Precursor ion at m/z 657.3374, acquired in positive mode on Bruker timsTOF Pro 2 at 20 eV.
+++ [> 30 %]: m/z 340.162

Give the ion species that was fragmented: [2M+Na]+. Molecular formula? C17H23N3O3. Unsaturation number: 8.
